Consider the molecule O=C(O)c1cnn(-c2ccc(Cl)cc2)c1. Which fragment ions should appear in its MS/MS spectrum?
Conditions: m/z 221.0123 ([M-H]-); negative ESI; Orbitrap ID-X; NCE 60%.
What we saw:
40.019:2 50.003:13 53.003:2 65.014:8 114.035:10 126.011:100 150.011:36 177.023:3
